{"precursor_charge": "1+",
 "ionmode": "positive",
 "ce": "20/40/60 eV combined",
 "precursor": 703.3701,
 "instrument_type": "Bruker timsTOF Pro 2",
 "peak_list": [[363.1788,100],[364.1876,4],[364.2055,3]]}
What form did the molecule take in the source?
[2M+Na]+
So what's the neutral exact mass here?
340.1899
Top-ranked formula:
C19H24N4O2
Fragment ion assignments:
363.1788 C19H24N4NaO2+
